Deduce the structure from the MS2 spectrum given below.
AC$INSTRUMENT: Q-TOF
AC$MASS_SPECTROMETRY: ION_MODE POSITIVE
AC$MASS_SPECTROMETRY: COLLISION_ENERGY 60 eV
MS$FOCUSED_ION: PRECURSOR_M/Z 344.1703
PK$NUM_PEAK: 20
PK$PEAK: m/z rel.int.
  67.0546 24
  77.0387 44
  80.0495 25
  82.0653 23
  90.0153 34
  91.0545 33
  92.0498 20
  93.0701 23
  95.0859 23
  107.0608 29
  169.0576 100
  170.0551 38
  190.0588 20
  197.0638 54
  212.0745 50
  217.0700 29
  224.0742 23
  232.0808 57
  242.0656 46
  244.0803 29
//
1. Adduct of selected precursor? [M+H]+
2. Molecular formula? C15H20F3N5O
3. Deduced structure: Cc1c(NCC2(O)CCCCC2)nn2c(C(F)(F)F)nnc2c1C
